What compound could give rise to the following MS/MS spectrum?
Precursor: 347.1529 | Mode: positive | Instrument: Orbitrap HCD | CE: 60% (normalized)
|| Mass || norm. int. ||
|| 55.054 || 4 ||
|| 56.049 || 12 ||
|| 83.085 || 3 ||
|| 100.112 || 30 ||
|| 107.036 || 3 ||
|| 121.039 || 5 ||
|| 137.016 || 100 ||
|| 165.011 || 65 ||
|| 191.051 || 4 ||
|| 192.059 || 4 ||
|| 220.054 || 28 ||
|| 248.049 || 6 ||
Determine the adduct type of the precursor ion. [M+H]+. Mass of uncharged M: 346.1463. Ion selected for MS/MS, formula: C17H23N4O2S+. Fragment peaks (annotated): 165.011 C7H5N2OS+, 137.016 C6H5N2S+, 100.112 C6H14N+. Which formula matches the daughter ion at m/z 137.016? C6H5N2S+. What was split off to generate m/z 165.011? C10H18N2O. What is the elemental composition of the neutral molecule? C17H22N4O2S. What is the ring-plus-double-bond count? 9. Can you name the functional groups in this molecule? tertiary amine, piperidine, furan, thiazole. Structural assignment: CCc1nc2sc(C(c3ccco3)N3CCCC(C)C3)c(O)n2n1.
